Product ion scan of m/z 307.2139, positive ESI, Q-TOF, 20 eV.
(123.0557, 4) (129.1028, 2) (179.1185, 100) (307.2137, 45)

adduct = [M+H]+
neutral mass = 306.2056
candidate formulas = C15H31ClN2O2 (-2.6 ppm), C16H26N4O2 (+3.4 ppm), C11H24F2N8 (-8.4 ppm), C9H23FN10O (+8.5 ppm); 12 CHNOPSFCl formulas within 10 ppm
formula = C16H26N4O2
precursor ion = C16H27N4O2+
smiles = CCc1c(C(=O)N2CC(C)C(C(N)=O)C2)cnn1CC(C)C
